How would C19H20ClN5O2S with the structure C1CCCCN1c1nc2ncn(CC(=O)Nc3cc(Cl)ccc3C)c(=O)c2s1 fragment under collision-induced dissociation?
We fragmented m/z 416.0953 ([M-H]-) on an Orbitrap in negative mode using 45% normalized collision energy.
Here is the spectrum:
strong (>30%): 235.0659 [C10H11N4OS-] 249.0815 [C11H13N4OS-]
medium (5-30%): 41.9981 [CNO-] 222.0702
